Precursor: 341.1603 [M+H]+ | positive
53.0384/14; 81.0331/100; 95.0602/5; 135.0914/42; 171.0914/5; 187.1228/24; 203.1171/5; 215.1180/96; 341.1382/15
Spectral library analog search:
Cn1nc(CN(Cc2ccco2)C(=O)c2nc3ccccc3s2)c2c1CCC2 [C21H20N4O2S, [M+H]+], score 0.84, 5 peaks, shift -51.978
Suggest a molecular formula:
C18H20N4O3
Write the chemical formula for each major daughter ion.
215.1180 C13H15N2O+, 135.0914 C8H11N2+, 95.0602 C5H7N2+, 81.0331 C5H5O+, 53.0384 C4H5+
Can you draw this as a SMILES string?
Cc1cc(C(=O)N(Cc2cc(C3CC3)n(C)n2)Cc2ccco2)no1
Instrument:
Orbitrap ID-X
CE:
NCE 20/30/60 merged
